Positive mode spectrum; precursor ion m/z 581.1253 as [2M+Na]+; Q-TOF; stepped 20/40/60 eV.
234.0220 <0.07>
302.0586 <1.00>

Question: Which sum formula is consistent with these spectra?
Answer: C12H13N3O3S
Question: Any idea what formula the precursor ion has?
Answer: C24H26N6NaO6S2+
Question: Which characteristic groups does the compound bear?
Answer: ester, amide, methoxy, thiophene, pyrazole
Question: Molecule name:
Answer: methyl 5-[3-(1H-pyrazol-1-yl)propanamido]thiophene-3-carboxylate
Question: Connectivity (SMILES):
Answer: COC(=O)c1csc(NC(=O)CCn2cccn2)c1
